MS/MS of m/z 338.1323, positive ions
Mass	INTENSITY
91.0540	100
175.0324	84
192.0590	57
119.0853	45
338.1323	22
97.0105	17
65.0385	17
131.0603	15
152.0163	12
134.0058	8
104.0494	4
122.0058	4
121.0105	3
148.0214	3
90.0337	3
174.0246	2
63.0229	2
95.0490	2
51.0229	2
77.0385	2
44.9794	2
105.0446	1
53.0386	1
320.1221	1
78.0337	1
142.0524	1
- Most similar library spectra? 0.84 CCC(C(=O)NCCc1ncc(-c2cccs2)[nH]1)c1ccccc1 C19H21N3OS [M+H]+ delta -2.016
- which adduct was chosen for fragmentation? [M+H]+
- Chemical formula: C19H19N3OS
- Which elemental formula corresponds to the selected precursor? C19H20N3OS+
- Fragment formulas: 192.0590 C9H10N3S+, 175.0324 C9H7N2S+, 91.0540 C7H7+
- Which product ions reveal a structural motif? 91.0540 = benzyl/tropylium
- Annotated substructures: amide; benzene ring; thiophene
- Suggested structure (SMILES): CCC(C(=O)NCc1nccnc1-c1cccs1)c1ccccc1
- Which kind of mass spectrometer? Orbitrap ID-X, MSn scans merged into one pseudo-MS2
- Collision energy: stepped or merged NCE 20/30/40/60
